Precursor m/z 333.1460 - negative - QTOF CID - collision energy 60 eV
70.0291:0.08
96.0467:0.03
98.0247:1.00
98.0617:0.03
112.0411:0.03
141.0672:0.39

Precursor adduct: [M-H]-. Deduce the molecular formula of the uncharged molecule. C17H22N2O5. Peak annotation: 141.0672 C6H9N2O2-, 112.0411 C5H6NO2-, 98.0247 C4H4NO2-, 96.0467 C5H6NO-, 70.0291 C3H4NO-. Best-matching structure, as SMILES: O=C(NCc1ccc(OCCCC(=O)O)cc1)C1CC(=O)N(C)C1.
